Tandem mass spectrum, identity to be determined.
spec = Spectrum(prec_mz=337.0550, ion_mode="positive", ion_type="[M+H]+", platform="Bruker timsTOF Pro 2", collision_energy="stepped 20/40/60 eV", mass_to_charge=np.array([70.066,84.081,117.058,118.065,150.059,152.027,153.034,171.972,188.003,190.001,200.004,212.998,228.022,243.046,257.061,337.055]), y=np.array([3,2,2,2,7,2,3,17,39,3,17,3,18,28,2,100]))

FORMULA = C13H18Cl2N2O2S
SMILES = CS(=O)(=O)CCN1CCN(c2c(Cl)cccc2Cl)CC1
